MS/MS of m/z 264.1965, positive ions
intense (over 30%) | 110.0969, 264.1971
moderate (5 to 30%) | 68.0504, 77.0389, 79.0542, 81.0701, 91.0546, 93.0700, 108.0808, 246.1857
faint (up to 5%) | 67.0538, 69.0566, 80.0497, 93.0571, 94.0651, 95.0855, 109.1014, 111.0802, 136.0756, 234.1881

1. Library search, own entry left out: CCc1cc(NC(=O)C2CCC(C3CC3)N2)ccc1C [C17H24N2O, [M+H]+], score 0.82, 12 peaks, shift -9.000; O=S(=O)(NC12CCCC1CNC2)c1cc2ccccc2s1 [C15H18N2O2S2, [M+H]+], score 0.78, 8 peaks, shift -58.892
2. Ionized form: [M+H-H2O]+
3. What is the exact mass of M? 281.1991
4. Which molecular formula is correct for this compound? C16H27NO3
5. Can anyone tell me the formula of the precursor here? C16H26NO2+
6. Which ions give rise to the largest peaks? 246.1857 C16H24NO+; 110.0969 C7H12N+; 91.0546 C7H7+; 81.0701 C6H9+; 77.0389 C6H5+
7. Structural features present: amide, alcohol, pyrrolidine
8. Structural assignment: O=C(CCCC1CCOCC1)N1CCC(O)(C2CC2)C1
9. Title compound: 1-(3-cyclopropyl-3-hydroxypyrrolidin-1-yl)-4-(oxan-4-yl)butan-1-one
10. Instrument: Bruker timsTOF Pro 2
11. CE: 20/40/60 eV combined
12. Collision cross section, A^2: 166.1
